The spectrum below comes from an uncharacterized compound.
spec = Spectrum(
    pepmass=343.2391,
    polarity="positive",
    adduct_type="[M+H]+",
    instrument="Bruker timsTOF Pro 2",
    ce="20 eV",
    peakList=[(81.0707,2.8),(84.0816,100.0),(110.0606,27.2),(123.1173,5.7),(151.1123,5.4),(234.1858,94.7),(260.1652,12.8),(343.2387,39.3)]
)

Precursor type [M+H]+; M(neutral) = 343.2391 - 1.0073 = 342.2318 Da.
My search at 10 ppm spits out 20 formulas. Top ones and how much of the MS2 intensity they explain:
C18H31FN2O3 -0.1 ppm, 95%
C21H30N2O2 +3.2 ppm, 100%
C14H27FN8O +7.7 ppm, 100%
Candidate C21H30N2O2 preferred (+3.2 ppm, RDBE 8); candidates such as C14H27FN8O achieve the same coverage only with more heteroatom kinds.
Here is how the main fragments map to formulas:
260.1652 C16H22NO2+, loss of C5H9N
234.1858 C15H24NO+, loss of C6H7NO
151.1123 C10H15O+, loss of C11H16N2O
123.1173 C9H15+, loss of C12H16N2O2
110.0606 C6H8NO+, loss of C15H23NO
84.0816 C5H10N+, loss of C16H21NO2; tetrahydropyridinium (piperidine type)
Annotation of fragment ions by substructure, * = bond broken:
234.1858 *C1CCN(C(=O)C2CCC3(CCC3)CC2)CC1
151.1123 *C(=O)C1CCC2(CCC2)CC1
123.1173 *C1CCC2(CCC2)CC1
110.0606 *Oc1cc(C)ccn1
In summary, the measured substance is Cc1ccnc(OC2CCN(C(=O)C3CCC4(CCC4)CC3)CC2)c1, of composition C21H30N2O2.
